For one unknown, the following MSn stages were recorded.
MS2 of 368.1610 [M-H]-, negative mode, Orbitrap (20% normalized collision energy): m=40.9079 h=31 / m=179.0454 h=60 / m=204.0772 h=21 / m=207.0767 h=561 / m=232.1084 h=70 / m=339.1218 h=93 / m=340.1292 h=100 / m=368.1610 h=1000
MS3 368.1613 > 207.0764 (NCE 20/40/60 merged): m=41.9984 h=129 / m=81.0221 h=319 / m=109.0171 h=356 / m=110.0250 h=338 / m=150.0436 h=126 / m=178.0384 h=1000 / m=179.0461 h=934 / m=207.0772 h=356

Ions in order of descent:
C20H22N3O4- -(C10H11NO)-> C10H11N2O3-
{"formula": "C20H23N3O4", "smiles": "CCOc1cn2c(cc1=O)C(=O)N(CCNC(=O)c1ccccc1C)CC2"}
